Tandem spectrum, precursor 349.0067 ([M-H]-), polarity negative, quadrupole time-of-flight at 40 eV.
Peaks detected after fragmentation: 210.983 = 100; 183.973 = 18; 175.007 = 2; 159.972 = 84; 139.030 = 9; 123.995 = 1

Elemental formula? C15H9Cl2FN4O
Functional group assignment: amide; benzene ring; pyridine; pyrazole; aryl fluoride; aryl chloride
Top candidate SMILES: c1cn(-c2ccc(Cl)c(Cl)c2)nc1C(=O)Nc1ccc(F)nc1
